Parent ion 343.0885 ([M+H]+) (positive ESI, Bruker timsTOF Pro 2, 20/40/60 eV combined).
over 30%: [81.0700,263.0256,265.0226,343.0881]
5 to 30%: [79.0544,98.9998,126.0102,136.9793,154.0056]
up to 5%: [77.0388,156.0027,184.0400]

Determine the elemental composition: C15H19ClN2O3S. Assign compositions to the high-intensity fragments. 263.0256 C9H12ClN2O3S+, 81.0700 C6H9+, 79.0544 C6H7+. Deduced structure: CN(C)S(=O)(=O)c1cc(C(=O)NC2(C)CC=CC2)ccc1Cl.
